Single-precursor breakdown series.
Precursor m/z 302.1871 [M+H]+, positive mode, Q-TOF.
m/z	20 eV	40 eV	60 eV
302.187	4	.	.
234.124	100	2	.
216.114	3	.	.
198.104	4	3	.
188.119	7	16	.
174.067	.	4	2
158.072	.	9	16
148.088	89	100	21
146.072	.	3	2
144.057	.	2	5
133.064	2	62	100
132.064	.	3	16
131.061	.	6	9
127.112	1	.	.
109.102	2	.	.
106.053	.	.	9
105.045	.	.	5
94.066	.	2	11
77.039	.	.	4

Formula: C17H23N3O2
Smiles: CCC(OC1CCCC1)C(=O)Nc1cc(C#N)ccc1NC
